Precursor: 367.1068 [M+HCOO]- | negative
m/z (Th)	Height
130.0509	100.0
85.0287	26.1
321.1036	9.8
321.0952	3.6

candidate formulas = C16H19ClN2O3 (+0.5 ppm), C10H20F2O9 (+3.3 ppm), C14H18N4O3S (-4.2 ppm), C8H20ClFN4O6 (+9.5 ppm), C19H15FN2O2 (-9.8 ppm); 60 CHNOPSFCl formulas within 10 ppm
formula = C16H19ClN2O3
fragments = 321.1036 C16H18ClN2O3-, 130.0509 C5H8NO3-, 85.0287 C4H5O2-
name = N-[2-(6-chloro-1-methyl-1H-indol-3-yl)ethyl]-3-hydroxyoxolane-3-carboxamide
smiles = Cn1cc(CCNC(=O)C2(O)CCOC2)c2ccc(Cl)cc21
instrument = Bruker timsTOF Pro 2
collision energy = 40 eV
ccs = 196.9
